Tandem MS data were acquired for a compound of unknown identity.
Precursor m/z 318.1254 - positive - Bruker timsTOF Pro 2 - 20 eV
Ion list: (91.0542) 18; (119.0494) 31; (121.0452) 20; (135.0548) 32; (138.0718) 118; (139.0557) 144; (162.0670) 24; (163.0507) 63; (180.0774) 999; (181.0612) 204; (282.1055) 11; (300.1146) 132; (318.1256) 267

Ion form [M+H]+; neutral M computed as 318.1254 - 1.0073 = 317.1181.
Filtering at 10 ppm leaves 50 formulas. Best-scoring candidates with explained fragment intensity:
C16H16FN3O3 +1.7 ppm, 98%
C13H17F2N3O4 -1.9 ppm, 90%
C10H17FN7O2P +5.0 ppm, 88%
C16H16FN3O3 is favoured by the fragmentation data (+1.7 ppm; RDBE 10).
Identify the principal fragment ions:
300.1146 C16H15FN3O2+, loss of water (H2O)
163.0507 C8H7N2O2+, loss of C8H10FNO
139.0557 C8H8FO+, loss of C8H9N3O2
138.0718 C8H9FN+, loss of C8H8N2O3
135.0548 C7H7N2O+, loss of C9H10FNO2
119.0494 C8H7O+, loss of C8H10FN3O2
Result: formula C16H16FN3O3, SMILES O=C(NC(CO)c1cccc(F)c1)c1cc(=O)[nH]c(C2CC2)n1
Stereochemistry: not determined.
